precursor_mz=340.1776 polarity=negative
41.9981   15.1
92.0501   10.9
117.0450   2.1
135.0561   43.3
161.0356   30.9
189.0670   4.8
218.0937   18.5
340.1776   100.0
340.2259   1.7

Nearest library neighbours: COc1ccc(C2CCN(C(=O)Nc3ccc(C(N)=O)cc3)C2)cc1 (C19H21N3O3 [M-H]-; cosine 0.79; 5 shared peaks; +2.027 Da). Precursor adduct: [M-H]-. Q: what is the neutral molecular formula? C18H23N5O2. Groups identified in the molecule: amide, tertiary amine, benzene ring, imidazole. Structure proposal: CCn1cnc2c1CCN(C(C)C(=O)Nc1ccc(C(N)=O)cc1)C2. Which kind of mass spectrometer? Orbitrap ID-X. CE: stepped or merged NCE 20/45/60.
